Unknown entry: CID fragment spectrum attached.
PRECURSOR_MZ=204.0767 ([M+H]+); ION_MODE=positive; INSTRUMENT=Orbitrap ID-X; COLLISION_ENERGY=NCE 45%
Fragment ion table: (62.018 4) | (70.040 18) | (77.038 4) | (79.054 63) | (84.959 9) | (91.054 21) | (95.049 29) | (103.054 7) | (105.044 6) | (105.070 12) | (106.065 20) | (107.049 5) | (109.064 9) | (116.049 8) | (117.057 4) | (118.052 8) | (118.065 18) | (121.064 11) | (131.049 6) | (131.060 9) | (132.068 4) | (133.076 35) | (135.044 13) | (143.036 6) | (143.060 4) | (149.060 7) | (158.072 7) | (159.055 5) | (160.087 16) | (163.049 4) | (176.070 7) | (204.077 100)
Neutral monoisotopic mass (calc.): 203.0695. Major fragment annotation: 160.087 C9H10N3+, 95.049 C6H7O+, 91.054 C7H7+, 79.054 C6H7+, 70.040 C2H4N3+. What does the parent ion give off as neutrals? CO2 (carbon dioxide) to 160.087. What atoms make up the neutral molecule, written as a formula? C10H9N3O2. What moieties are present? carboxylic acid, benzene ring. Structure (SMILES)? Cc1cc(-n2cncn2)ccc1C(=O)O. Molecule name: 2-methyl-4-(1H-1,2,4-triazol-1-yl)benzoic acid.
